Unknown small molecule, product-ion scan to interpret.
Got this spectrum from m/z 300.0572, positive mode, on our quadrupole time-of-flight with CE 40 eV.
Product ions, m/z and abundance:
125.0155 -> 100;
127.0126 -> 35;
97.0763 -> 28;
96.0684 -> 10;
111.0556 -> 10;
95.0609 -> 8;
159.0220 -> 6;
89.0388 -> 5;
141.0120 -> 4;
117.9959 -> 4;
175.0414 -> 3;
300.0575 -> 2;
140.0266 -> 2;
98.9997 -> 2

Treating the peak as [M+H]+ leaves a neutral of 300.0572 - 1.0073 = 299.0499 Da.
Formula: C12H14ClN3O2S, +1.3 ppm, RDBE 7 (one of 55 candidates at 10 ppm).
Fragment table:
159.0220 C5H7N2O2S+, loss of C7H8ClN
141.0120 C5H5N2OS+, loss of C7H10ClNO
125.0155 C7H6Cl+, loss of C5H9N3O2S; chlorobenzyl
97.0763 C5H9N2+, loss of C7H6ClNO2S
96.0684 C5H8N2+, loss of C7H7ClNO2S
95.0609 C5H7N2+, loss of C7H8ClNO2S
89.0388 C7H5+, loss of C5H10ClN3O2S
Annotated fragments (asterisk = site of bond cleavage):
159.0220 *S(=O)(=O)c1cn(C)nc1C
125.0155 *Cc1ccccc1Cl
97.0763 *c1cn(C)nc1C
96.0684 *c1cn(C)nc1C
Record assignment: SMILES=Cc1nn(C)cc1S(=O)(=O)NCc1ccccc1Cl; formula=C12H14ClN3O2S
